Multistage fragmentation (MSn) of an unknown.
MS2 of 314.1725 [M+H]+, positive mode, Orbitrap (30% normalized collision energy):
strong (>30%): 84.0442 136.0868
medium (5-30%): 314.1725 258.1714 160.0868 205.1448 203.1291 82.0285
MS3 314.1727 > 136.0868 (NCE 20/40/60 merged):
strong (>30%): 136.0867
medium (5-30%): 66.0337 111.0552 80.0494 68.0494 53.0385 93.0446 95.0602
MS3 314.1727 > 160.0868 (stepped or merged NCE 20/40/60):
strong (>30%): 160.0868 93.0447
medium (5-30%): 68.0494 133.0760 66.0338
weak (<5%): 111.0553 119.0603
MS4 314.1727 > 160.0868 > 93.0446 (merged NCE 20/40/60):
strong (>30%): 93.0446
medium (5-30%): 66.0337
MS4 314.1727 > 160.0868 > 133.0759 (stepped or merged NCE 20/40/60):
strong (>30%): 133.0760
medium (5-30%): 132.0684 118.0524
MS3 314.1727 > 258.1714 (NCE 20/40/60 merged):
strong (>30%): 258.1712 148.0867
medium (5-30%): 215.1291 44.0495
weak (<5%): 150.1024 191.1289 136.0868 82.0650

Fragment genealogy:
C15H20N7O+ -(C8H10N4O)-> C7H10N3+
C15H20N7O+ -(C6H10N4O)-> C9H10N3+ -(C4H5N)-> C5H5N2+
C15H20N7O+ -(C6H10N4O)-> C9H10N3+ -(CHN)-> C8H9N2+
C15H20N7O+ -(CN2O)-> C14H20N5+
Formula: C15H19N7O
Smiles: O=C(c1cn(C)nn1)N1CC2CN(c3nccc(C)n3)CC2C1
